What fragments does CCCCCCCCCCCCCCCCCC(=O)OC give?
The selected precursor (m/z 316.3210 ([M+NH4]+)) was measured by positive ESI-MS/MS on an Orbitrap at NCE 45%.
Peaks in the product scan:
"44.0495","17.4"
"57.0698","75.1"
"70.0650","51.8"
"71.0853","31.0"
"88.0756","100.0"
"102.0912","26.1"
"106.0862","92.9"
"316.3224","23.1"
